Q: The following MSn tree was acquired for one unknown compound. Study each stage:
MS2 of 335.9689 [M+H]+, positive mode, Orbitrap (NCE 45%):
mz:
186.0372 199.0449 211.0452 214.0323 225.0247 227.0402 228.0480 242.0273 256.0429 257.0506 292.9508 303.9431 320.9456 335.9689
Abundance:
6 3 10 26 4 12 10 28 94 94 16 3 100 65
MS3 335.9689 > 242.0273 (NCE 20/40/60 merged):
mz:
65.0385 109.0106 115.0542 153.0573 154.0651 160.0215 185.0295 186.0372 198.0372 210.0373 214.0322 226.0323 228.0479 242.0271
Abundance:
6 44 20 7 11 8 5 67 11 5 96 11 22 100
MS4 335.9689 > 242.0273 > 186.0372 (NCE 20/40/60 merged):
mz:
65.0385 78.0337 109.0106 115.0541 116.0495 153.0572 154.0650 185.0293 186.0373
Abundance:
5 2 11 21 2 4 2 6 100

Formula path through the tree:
C14H11BrNO2S+ -(CH3Br)-> C13H8NO2S+ -(C2O2)-> C11H8NS+
Formula: C14H10BrNO2S
Smiles: c1ccc2sc(-c3cc(Br)c(O)c(OC)c3)nc2c1
